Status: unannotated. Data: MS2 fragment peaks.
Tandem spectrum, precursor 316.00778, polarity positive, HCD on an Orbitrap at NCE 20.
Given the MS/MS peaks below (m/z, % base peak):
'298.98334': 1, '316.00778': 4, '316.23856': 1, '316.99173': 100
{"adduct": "[M+H]+", "precursor_ion": "C14H11BrN3O+", "formula": "C14H10BrN3O", "smiles": "NC(=O)c1cccc2cn(-c3ccc(Br)cc3)nc12", "name": "2-(4-Bromophenyl)-2H-indazole-7-carboxamide"}
